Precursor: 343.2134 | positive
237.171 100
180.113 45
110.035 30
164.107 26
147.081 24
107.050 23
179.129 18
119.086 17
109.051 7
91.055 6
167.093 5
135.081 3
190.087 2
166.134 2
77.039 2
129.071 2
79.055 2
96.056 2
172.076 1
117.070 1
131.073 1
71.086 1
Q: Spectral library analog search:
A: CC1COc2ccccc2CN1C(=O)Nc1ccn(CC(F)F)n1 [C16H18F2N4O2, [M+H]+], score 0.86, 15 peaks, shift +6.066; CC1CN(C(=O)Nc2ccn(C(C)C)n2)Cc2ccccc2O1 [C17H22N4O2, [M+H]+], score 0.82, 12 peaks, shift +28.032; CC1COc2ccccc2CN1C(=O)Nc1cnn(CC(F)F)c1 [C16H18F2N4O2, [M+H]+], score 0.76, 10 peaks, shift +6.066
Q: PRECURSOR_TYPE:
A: [M+H]+
Q: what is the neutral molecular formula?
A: C19H26N4O2
Q: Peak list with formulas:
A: 237.171 C12H21N4O+; 180.113 C9H14N3O+; 164.107 C10H14NO+; 147.081 C10H11O+; 110.035 C4H4N3O+
Q: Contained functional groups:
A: urea, benzene ring, pyrazole
Q: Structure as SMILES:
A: CC(C)CCn1ccc(NC(=O)N2Cc3ccccc3OCC2C)n1
Q: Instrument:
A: Bruker timsTOF Pro 2
Q: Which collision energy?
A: 40 eV
Q: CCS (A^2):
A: 187.5
